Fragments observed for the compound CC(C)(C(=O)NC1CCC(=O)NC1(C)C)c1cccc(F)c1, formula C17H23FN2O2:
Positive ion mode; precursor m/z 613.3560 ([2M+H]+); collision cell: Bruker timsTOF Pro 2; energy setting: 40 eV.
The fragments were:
307.1818 999
126.0914 218
137.0764 120
143.1185 115
125.1080 84
289.1706 22
290.1552 21
